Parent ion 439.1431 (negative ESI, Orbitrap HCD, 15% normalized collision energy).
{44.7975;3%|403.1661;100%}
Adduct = [M+Cl]-
Neutral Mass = 404.1736
Formula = C24H24N2O4
Rdbe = 14
Smiles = CC(Oc1ccc(OC)cc1)C(=O)Nc1ccccc1C(=O)NCc1ccccc1
Name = N-benzyl-2-{[2-(4-methoxyphenoxy)propanoyl]amino}benzamide
